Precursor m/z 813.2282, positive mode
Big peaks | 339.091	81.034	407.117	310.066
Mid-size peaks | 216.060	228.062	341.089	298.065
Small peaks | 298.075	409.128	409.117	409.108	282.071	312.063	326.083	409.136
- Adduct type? [2M+H]+
- exact_mass_neutral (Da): 406.1100
- Elemental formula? C21H18N4O3S
- Any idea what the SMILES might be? O=C(Nc1ccc(-c2cn3ccsc3n2)cc1)C1CC(=O)N(Cc2ccco2)C1
- What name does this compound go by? 1-[(furan-2-yl)methyl]-N-(4-{imidazo[2,1-b][1,3]thiazol-6-yl}phenyl)-5-oxopyrrolidine-3-carboxamide
- Instrument: Bruker timsTOF Pro 2
- CE: 60 eV
- CCS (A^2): 280.1
